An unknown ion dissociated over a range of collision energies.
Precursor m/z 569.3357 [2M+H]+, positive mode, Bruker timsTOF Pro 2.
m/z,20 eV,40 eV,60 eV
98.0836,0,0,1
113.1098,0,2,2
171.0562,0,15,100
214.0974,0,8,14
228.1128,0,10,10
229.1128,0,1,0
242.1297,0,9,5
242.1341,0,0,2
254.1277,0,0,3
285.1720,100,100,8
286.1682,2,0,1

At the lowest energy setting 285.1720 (C16H21N4O+) is the base peak; at the highest, 171.0562 (C10H7N2O+) is.
- Proposed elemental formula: C16H20N4O
- Which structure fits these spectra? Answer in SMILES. n1c(C(=O)N2CCN(C)CC2C)ccn1-c1ccccc1
- Which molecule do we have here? 2,4-dimethyl-1-(1-phenyl-1H-pyrazole-3-carbonyl)piperazine
